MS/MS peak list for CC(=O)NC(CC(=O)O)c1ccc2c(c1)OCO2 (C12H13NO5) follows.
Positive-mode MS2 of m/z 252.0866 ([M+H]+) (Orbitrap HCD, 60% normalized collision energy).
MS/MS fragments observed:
Ion m/z	intensity	assignment
43.018	4	C2H3O+
60.044	13	C2H6NO+
65.038	41	C5H5+
89.038	5	C7H5+
91.054	20	C7H7+
93.033	26	C6H5O+
95.049	4	C6H7O+
111.044	100
117.033	3	C8H5O+
119.049	3	C8H7O+
123.044	35	C7H7O2+
147.044	3	C9H7O2+
148.052	3	C9H8O2+
150.055	3	C8H8NO2+
151.039	32	C8H7O3+
